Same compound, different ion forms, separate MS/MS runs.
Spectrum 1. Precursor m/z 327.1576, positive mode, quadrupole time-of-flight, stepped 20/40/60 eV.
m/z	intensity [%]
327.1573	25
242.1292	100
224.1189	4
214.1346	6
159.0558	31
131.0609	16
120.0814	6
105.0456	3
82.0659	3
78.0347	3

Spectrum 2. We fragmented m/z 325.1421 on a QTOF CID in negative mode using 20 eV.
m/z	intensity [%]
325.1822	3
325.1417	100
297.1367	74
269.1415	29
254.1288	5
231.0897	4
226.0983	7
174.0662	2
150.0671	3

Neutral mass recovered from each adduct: 326.1503 from 327.1576 as [M+H]+; 326.1494 from 325.1421 as [M-H]-.
1. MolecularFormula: C16H18N6O2
2. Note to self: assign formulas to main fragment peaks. from the [M-H]- precursor, 226.0983 C13H12N3O-; 150.0671 C7H8N3O-
3. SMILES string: O=c1nc(C2CCCCN2Cc2cc(=O)n3ccccc3n2)[nH][nH]1
